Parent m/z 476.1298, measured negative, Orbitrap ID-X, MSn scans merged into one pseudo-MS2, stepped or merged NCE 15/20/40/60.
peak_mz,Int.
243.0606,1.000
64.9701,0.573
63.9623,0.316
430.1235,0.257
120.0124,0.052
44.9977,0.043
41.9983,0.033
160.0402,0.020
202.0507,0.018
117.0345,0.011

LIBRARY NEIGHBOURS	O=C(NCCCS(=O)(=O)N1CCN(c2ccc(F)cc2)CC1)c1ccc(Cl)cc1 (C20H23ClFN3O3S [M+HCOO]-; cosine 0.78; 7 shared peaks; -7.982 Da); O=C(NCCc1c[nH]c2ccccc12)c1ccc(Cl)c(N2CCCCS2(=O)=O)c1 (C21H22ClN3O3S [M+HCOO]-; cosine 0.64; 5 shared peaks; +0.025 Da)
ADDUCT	[M+HCOO]-
NEUTRAL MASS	431.1315
CANDIDATE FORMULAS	C21H22FN3O4S (+0.2 ppm), C19H16F3N7O2 (-0.4 ppm), C17H31Cl2NO5S (+3.7 ppm); 108 CHNOPSFCl formulas within 5 ppm
FORMULA	C21H22FN3O4S
FRAGMENTS	430.1235 C21H21FN3O4S-; 243.0606 C10H12FN2O2S-; 120.0124 C3H6NO2S-; 64.9701 HO2S-; 63.9623 O2S-; 41.9983 CNO-
SMILES	O=C(NCCS(=O)(=O)N1CCN(c2ccccc2F)CC1)c1cc2ccccc2o1
